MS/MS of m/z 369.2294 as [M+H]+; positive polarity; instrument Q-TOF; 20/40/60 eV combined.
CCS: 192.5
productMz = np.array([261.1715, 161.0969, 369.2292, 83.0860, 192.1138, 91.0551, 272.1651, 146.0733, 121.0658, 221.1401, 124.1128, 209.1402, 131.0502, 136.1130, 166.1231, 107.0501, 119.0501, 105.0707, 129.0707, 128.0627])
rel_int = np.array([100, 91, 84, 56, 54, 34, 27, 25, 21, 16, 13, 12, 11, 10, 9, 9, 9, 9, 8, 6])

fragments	261.1715 C14H21N4O+; 221.1401 C11H17N4O+; 192.1138 C10H14N3O+; 161.0969 C11H13O+; 146.0733 C8H8N3+; 121.0658 C8H9O+; 91.0551 C7H7+; 83.0860 C6H11+
formula	C21H28N4O2
rdbe	10
smiles	COc1ccccc1C1CCCN1C(=O)c1nnn(CC2CCCC2)c1C
